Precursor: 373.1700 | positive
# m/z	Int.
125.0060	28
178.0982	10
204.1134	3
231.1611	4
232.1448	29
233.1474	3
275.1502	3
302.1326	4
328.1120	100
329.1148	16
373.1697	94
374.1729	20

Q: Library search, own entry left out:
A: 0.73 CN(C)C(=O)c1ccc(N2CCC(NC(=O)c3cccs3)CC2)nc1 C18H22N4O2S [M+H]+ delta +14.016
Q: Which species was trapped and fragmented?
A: [M+H]+
Q: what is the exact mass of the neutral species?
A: 372.1620
Q: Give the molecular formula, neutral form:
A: C19H24N4O2S
Q: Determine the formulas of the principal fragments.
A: 328.1120 C17H18N3O2S+, 302.1326 C16H20N3OS+, 232.1448 C13H18N3O+, 178.0982 C9H12N3O+, 125.0060 C6H5OS+
Q: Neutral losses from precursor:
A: C2H7N (dimethylamine or ethylamine) to 328.1120
Q: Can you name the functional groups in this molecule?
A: amide; pyridine; piperidine; thiophene
Q: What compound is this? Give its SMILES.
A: N(CC)C(=O)c1ccc(N2CCC(NC(=O)c3ccc(C)s3)CC2)nc1
Q: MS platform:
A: Bruker timsTOF Pro 2
Q: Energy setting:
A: 20 eV
Q: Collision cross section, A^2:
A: 196.9
